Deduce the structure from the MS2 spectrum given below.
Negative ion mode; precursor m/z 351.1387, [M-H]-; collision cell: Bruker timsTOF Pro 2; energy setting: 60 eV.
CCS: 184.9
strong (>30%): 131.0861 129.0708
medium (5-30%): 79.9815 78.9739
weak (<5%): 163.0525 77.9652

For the [M-H]- case the neutral comes to 351.1387 + 1.0073 = 352.1460 Da.
Taking C17H24N2O4S from the 67 candidates at 10 ppm (+0.8 ppm error, RDBE 7).
Explained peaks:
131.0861 C10H11-, loss of C7H12N2O4S
129.0708 C10H9-, loss of C7H14N2O4S
79.9815 H2NO2S-, loss of C17H21NO2
78.9739 HNO2S-, loss of C17H22NO2
With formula C17H24N2O4S, the structure that explains the spectrum is C1(C(=O)O)CN(S(=O)(=O)N(C)CC2CC2)CC1c1cccc(C)c1.
